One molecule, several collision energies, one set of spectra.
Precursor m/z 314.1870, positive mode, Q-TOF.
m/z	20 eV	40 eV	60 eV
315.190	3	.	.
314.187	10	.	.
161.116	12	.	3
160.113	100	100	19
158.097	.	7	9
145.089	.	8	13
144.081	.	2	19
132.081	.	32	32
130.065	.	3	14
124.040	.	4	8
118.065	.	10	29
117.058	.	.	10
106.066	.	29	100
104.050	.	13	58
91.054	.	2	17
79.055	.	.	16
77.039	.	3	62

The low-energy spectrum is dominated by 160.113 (C11H14N+), the high-energy spectrum by 106.066 (C7H8N+).
ADDUCT	[M+H]+
FORMULA	C18H23N3O2
NAME	N,2,5-trimethyl-N-(1-phenylpiperidin-4-yl)-1,3-oxazole-4-carboxamide
SMILES	Cc1nc(C(=O)N(C)C2CCN(c3ccccc3)CC2)c(C)o1
